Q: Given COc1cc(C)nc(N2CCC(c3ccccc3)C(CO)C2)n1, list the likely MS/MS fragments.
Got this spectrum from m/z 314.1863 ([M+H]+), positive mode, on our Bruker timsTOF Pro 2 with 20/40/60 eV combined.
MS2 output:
strong (>30%): 166.098 314.188
medium (5-30%): 91.055 123.056 152.082 192.113
weak (<5%): 129.070
